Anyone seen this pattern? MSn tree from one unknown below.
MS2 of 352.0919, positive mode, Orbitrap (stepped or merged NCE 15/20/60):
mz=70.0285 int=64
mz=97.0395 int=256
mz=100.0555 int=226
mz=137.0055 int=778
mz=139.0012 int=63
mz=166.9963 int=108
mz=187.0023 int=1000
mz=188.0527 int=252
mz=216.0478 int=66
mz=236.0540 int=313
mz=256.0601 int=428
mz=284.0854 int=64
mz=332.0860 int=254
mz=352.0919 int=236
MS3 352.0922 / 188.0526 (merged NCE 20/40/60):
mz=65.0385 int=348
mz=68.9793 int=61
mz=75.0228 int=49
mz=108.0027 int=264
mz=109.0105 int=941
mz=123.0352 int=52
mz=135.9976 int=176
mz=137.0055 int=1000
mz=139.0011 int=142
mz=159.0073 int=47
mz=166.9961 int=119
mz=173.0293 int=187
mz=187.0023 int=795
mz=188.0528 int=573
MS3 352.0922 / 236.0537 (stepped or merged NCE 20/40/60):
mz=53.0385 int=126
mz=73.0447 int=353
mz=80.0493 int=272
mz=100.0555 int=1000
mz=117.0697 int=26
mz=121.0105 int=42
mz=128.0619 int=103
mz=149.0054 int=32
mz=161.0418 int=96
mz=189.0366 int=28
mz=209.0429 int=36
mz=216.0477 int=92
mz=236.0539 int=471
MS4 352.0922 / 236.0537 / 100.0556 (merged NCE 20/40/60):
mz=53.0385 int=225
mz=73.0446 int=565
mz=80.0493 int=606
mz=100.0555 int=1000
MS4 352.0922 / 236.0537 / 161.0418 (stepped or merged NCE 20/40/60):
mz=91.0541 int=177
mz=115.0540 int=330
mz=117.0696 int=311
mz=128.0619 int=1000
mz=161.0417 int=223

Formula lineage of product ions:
C16H16F2N3O2S+, minus C5H6F2N2O2 gives C11H10NS+
C16H16F2N3O2S+, minus C4H5FN2O gives C12H11FNOS+
1. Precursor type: [M+H]+
2. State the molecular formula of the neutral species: C16H15F2N3O2S
3. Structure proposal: O=C(c1ccccc1SC(F)F)N1CCC(Oc2ccncn2)C1
